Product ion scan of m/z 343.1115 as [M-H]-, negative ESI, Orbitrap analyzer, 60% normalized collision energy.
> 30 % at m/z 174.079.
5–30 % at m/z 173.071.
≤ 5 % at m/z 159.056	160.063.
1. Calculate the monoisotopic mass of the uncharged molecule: 344.1195
2. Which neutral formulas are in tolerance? C12H23Cl2FN4O2 (+1.6 ppm), C18H20N2O3S (-2.0 ppm), C19H21O4P (+3.0 ppm), C9H19F2N6O4P (+4.2 ppm); 44 CHNOPSFCl formulas within 5 ppm
3. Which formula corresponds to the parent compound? C18H20N2O3S
4. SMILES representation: Cc1cccc(CS(=O)(=O)Nc2ccc3c(c2)CCC(=O)N3C)c1
